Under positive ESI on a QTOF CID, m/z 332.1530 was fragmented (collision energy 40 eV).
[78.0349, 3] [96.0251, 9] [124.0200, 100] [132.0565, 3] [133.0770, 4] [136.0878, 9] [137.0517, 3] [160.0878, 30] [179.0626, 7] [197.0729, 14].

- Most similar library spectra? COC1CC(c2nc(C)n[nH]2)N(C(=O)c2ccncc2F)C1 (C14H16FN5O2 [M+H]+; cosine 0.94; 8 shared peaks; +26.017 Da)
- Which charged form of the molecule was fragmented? [M+H]+
- Formula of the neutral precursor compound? C16H18FN5O2
- Formula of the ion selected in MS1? C16H19FN5O2+
- Any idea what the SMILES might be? c1(F)cnccc1C(=O)N1CC(OC)CC1c1nc(C2CC2)n[nH]1
- What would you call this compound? 4-[(2S,4R)-2-(3-cyclopropyl-1H-1,2,4-triazol-5-yl)-4-methoxypyrrolidine-1-carbonyl]-3-fluoropyridine
